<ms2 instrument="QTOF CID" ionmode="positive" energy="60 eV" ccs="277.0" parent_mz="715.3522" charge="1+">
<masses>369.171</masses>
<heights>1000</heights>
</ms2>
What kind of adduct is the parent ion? [2M+Na]+. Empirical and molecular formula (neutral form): C18H23FN4O2.
